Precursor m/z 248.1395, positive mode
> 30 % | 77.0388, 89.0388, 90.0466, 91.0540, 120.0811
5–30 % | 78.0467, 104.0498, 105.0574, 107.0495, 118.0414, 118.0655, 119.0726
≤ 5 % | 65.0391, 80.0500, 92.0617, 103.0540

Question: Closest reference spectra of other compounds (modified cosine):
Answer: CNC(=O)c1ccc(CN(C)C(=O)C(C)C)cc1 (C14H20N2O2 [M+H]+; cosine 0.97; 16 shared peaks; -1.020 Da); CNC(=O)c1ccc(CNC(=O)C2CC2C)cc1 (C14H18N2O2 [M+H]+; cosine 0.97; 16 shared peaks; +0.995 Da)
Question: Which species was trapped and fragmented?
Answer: [M+H]+
Question: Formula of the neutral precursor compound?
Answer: C13H17N3O2
Question: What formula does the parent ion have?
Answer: C13H18N3O2+
Question: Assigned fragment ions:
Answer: 120.0811 C8H10N+, 91.0540 C7H7+, 90.0466 C7H6+
Question: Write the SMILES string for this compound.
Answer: C=CCNC(=O)NCc1ccc(C(=O)NC)cc1
Question: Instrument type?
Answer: Bruker timsTOF Pro 2
Question: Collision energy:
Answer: 60 eV
Question: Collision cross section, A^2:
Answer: 162.8
